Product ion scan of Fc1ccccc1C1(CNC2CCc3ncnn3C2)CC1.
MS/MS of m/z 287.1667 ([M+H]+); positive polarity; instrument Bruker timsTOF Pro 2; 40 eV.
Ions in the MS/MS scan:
Tall:
109.046 [C7H6F+]; 121.046 [C8H6F+]; 149.077 [C10H10F+]
Medium:
96.057 [C4H6N3+]; 101.039 [C8H5+]; 122.072 [C6H8N3+]; 128.063; 129.071 [C10H9+]; 134.054 [C9H7F+]; 139.099 [C6H11N4+]; 147.061 [C10H8F+]
Short:
83.030; 84.056 [C3H6N3+]; 127.055 [C10H7+]; 133.046 [C9H6F+]
Ion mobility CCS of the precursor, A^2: 163.9
